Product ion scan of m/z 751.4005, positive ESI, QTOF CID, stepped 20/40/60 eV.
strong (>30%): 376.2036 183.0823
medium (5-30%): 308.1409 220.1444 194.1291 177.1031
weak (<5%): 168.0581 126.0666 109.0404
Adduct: [2M+H]+
Neutral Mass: 375.1958
Precursor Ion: C40H53F2N6O6+
Fragments: 376.2036 C20H27FN3O3+, 308.1409 C15H19FN3O3+, 220.1444 C12H18N3O+
Formula: C20H26FN3O3
Smiles: COc1cc(F)c(C(C)NC(=O)c2cnn(C3CCCC3)c2C)cc1OC
Name: 1-cyclopentyl-N-[1-(2-fluoro-4,5-dimethoxyphenyl)ethyl]-5-methyl-1H-pyrazole-4-carboxamide
